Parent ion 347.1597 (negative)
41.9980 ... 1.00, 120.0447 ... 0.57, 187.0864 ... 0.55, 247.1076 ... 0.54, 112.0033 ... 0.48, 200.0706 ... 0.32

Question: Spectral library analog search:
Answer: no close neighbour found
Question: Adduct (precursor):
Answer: [M-H]-
Question: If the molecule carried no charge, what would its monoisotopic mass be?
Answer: 348.1685
Question: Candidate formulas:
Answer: C11H21FN8O4 (0.0 ppm), C16H26F2N2O2S (-3.8 ppm), C12H22F2N8S (+3.9 ppm), C18H24N2O5 (-4.4 ppm), C9H26FN6O5P (-4.8 ppm); 27 CHNOPSFCl formulas within 5 ppm
Question: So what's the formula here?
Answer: C18H24N2O5
Question: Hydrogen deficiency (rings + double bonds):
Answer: 8
Question: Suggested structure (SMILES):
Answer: COC(=O)C1CC(NC(=O)c2ccccc2)CN1C(=O)OC(C)(C)C
Question: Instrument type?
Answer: Orbitrap ID-X
Question: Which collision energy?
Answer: NCE 45
